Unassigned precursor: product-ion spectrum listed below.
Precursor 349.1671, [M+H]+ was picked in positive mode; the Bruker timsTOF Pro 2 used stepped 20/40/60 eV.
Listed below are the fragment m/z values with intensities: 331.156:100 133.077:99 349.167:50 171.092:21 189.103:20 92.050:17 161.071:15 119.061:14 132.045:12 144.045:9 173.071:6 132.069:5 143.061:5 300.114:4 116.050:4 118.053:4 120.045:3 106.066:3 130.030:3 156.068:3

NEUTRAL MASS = 348.1586
FRAGMENTS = 331.156 C20H19N4O+; 189.103 C11H13N2O+; 171.092 C11H11N2+; 161.071 C9H9N2O+; 133.077 C8H9N2+; 132.045 C8H6NO+; 119.061 C7H7N2+; 92.050 C6H6N+
FORMULA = C20H20N4O2
RDBE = 13
SMILES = CC1CN(Cc2nc3ccccc3c(=O)n2C)c2ccccc2NC1=O
NAME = 3-methyl-5-[(3-methyl-4-oxo-3,4-dihydroquinazolin-2-yl)methyl]-2,3,4,5-tetrahydro-1H-1,5-benzodiazepin-2-one
